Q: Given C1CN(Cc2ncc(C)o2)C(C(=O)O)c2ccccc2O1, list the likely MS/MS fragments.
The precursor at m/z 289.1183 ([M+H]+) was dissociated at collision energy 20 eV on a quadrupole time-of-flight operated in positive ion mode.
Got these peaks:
96.0451 [12.8] (C5H6NO+)
148.0768 [8.3] (C9H10NO+)
178.0871 [8.5] (C10H12NO2+)
194.0821 [5.8] (C10H12NO3+)
206.0820 [32.6] (C11H12NO3+)
243.1139 [100.0] (C14H15N2O2+)
245.1291 [2.9] (C14H17N2O2+)
289.1192 [11.9] (C15H17N2O4+)
